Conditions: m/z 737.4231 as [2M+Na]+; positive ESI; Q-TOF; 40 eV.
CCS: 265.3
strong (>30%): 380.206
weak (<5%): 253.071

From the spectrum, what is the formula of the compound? C19H27N5O2
Deduced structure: COc1ccc(Cn2cnc(NC(=O)N3CC(C)CCCC3C)n2)cc1
